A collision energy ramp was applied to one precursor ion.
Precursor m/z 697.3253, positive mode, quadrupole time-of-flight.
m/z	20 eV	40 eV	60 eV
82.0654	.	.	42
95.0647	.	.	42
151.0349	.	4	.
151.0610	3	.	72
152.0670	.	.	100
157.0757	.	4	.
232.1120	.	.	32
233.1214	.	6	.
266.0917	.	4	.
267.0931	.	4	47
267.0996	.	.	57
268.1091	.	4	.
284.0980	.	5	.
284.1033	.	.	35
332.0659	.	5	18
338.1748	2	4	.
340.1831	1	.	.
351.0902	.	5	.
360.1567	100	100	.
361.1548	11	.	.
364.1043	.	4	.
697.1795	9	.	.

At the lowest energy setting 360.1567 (C21H23NNaO3+) is the base peak; at the highest, 152.0670 (C6H11NNaO2+) is.
{"adduct": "[2M+Na]+", "formula": "C21H23NO3", "smiles": "CC(CC(=O)O)CC(=O)N1Cc2ccccc2C(c2ccccc2)C1"}
